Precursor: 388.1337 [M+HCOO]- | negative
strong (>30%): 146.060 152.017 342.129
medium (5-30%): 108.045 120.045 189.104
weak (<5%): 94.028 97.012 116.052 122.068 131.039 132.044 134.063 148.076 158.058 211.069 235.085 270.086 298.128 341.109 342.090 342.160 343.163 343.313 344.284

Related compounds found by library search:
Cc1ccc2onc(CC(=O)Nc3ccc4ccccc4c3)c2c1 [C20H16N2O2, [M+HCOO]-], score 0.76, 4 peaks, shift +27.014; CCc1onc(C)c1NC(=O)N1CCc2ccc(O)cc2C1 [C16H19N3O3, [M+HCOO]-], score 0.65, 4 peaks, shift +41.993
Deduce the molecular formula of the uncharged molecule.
C18H21N3O2S
Note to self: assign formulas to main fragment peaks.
342.129 C18H20N3O2S-; 189.104 C11H13N2O-; 152.017 C7H6NOS-; 146.060 C9H8NO-; 120.045 C7H6NO-; 108.045 C6H6NO-; 97.012 C5H5S-
Give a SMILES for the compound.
C(NC(=O)N1CC2CC(C1)c1cccc(=O)n1C2)c1cscc1C
Instrument:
Bruker timsTOF Pro 2
Collision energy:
stepped 20/40/60 eV
Collision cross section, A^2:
186.9
